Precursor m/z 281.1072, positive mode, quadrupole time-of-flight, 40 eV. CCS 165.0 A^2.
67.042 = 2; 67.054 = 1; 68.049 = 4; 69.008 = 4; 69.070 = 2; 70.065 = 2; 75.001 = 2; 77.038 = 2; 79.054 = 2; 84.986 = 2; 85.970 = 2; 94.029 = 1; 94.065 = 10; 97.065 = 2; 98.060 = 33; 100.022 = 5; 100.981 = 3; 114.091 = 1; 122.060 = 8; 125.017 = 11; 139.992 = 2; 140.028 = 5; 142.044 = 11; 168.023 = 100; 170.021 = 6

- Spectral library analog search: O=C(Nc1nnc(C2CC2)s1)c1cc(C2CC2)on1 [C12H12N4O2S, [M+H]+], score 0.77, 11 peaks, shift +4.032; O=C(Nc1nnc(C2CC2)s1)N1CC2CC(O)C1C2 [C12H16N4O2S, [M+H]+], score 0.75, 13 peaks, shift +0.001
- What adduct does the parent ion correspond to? [M+H]+
- Which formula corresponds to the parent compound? C12H16N4O2S
- What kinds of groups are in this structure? alcohol, urea, piperidine
- Which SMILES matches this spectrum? O=C(Nc1nnc(C2CC2)s1)N1CCC2CC2(O)C1
